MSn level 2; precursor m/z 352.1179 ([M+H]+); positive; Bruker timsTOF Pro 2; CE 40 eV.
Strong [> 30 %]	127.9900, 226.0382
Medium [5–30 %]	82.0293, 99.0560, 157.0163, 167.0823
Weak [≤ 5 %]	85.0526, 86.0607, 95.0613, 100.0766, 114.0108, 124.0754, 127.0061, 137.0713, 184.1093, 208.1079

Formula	C15H18ClN5O3
Smiles	Cc1noc(C2COCCN2C2CN(C(=O)c3cc(Cl)c[nH]3)C2)n1
